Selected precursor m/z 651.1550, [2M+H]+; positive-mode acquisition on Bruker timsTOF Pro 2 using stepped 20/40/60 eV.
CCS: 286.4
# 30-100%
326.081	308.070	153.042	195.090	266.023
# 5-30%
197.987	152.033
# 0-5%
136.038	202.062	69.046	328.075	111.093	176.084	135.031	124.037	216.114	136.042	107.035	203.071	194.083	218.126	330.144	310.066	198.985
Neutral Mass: 325.0732
Formula: C13H15N3O5S
Rdbe: 8
Smiles: CCCOc1ccc(C(=O)O)cc1NS(=O)(=O)c1ncc[nH]1
Name: 3-(1H-imidazole-2-sulfonamido)-4-propoxybenzoic acid
